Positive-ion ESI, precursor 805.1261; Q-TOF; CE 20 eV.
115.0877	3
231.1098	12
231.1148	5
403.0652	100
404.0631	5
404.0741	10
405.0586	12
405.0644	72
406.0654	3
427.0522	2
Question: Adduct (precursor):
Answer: [2M+H]+
Question: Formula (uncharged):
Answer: C19H19BrN2O3
Question: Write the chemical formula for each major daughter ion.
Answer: 403.0652 C19H20BrN2O3+
Question: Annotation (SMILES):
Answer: c1(Br)ccc(OC(C(=O)NC2CCCNC2=O)c2ccccc2)cc1
